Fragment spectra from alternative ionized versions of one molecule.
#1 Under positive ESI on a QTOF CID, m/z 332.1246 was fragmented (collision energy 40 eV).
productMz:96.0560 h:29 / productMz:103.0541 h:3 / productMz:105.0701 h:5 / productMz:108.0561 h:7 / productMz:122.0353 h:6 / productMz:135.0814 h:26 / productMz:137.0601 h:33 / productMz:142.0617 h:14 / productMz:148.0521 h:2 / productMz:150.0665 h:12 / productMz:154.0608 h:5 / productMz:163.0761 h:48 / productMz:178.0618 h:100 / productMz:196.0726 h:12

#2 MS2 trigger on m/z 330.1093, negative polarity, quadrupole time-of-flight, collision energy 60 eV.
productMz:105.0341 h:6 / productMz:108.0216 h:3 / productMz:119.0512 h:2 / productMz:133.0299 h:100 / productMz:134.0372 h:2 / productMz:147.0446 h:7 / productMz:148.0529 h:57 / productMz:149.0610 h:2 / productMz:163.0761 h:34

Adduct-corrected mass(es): 331.1173 from 332.1246 as [M+H]+, 331.1166 from 330.1093 as [M-H]-.
FORMULA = C16H17N3O5
FRAGMENTS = from the [M+H]+ precursor, 178.0618 C8H8N3O2+, 163.0761 C10H11O2+, 137.0601 C8H9O2+, 135.0814 C9H11O+, 96.0560 C4H6N3+
SMILES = COc1ccc2c(c1)OCC(C(=O)Nc1ccn(CC(=O)O)n1)C2
